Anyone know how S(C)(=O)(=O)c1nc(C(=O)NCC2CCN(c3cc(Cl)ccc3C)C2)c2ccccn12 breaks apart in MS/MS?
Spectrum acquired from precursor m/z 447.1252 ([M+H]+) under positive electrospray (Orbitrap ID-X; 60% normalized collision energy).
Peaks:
strong (>30%): 223.0175 241.0281
medium (5-30%): 104.0369 144.0320 145.0397 [C8H5N2O+] 154.0419 [C8H9ClN+] 163.0503 206.0734 [C12H13ClN+]
weak (<5%): 78.9848 [CH3O2S+] 105.0448 [C6H5N2+] 135.0554 225.0332
